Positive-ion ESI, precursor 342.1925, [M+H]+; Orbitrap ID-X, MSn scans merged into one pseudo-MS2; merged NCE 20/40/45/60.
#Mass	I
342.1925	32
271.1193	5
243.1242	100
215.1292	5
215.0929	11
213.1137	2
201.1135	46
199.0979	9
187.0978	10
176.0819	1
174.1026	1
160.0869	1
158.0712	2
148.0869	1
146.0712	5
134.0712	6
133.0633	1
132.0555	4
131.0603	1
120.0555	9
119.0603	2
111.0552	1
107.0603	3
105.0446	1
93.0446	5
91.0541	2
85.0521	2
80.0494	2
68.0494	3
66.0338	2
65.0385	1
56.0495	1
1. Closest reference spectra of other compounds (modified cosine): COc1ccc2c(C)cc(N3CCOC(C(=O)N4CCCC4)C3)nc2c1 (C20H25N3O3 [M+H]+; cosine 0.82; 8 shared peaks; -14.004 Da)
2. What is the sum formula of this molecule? C18H23N5O2
3. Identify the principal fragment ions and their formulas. 243.1242 C13H15N4O+; 215.0929 C11H11N4O+; 201.1135 C11H13N4+
4. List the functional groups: amide; morpholine; pyrrolidine; pyrazole
5. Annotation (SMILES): O=C(C1CN(c2nccn3nc(C4CC4)cc23)CCO1)N1CCCC1
